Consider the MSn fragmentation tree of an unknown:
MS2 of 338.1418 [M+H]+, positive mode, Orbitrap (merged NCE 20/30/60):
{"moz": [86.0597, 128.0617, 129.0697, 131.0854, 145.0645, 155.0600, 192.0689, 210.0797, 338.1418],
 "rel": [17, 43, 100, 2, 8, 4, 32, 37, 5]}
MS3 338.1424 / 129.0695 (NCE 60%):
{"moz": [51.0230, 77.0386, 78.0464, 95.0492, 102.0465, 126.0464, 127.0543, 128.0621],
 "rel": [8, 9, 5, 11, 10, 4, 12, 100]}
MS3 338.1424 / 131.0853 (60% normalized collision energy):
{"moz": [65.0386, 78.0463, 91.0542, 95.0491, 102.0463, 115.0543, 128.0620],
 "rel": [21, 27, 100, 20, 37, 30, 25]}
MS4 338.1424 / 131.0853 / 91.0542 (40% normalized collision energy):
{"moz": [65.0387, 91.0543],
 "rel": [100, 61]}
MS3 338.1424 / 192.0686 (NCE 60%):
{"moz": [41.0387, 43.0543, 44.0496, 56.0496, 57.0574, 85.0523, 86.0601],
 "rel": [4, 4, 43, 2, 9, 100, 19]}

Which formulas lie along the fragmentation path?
C17H24NO4S+, minus C7H15NO4S gives C10H9+
C17H24NO4S+, minus C7H13NO4S gives C10H11+, minus C3H4 gives C7H7+
C17H24NO4S+, minus C10H10O gives C7H14NO3S+
1. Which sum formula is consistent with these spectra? C17H23NO4S
2. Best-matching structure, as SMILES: CC(C)S(=O)(=O)CC(=O)N1CCOC2(CCc3ccccc32)C1
